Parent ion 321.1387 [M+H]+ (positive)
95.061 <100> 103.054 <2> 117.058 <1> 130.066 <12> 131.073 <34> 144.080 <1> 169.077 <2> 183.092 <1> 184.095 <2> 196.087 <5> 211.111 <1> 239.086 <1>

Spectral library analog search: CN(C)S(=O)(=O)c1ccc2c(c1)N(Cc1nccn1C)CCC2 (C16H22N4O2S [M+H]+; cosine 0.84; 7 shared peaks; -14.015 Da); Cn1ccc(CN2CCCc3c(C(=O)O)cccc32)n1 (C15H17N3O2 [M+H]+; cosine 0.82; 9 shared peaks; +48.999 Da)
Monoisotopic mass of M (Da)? 320.1307
Which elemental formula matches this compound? C15H20N4O2S
Inferred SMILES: CN(C)S(=O)(=O)c1ccc2c(c1)N(Cc1nccn1C)CC2
Proper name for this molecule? N,N-dimethyl-1-[(1-methyl-1H-imidazol-2-yl)methyl]-2,3-dihydro-1H-indole-6-sulfonamide
Instrument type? Bruker timsTOF Pro 2
CE: 60 eV
Collision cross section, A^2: 175.5
